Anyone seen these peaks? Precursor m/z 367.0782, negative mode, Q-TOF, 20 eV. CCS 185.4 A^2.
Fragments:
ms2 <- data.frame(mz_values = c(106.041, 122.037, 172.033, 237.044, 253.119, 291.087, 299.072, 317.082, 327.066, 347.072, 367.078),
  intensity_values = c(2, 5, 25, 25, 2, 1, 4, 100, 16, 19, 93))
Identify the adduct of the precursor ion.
[M-H]-
Monoisotopic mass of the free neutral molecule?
368.0852
Q: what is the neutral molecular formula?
C16H15ClF2N4O2
Groups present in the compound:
amide, lactam, benzene ring, imidazole, aryl chloride
Structure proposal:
C1CCN(c2ccc(Cl)c(C(=O)NCc3nccn3C(F)F)c2)C1=O
